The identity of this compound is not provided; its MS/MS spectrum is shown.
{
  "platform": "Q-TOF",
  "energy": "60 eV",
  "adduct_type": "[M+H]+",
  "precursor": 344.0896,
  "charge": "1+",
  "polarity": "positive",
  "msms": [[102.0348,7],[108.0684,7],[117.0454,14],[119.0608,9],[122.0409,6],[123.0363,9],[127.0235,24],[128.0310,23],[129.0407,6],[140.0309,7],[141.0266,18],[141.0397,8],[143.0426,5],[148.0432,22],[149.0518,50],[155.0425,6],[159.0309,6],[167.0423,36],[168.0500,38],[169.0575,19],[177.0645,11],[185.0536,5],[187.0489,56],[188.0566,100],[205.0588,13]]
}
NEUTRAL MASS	343.0814
PRECURSOR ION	C11H17F3N3O4S+
FORMULA	C11H16F3N3O4S
GROUPS	alcohol; aniline nitrogen; sulfonamide; pyridine; trifluoromethyl
SMILES	OCCN(C)S(=O)(=O)c1cnc(NCCO)c(C(F)(F)F)c1
NAME	N-(2-hydroxyethyl)-6-[(2-hydroxyethyl)amino]-N-methyl-5-(trifluoromethyl)pyridine-3-sulfonamide
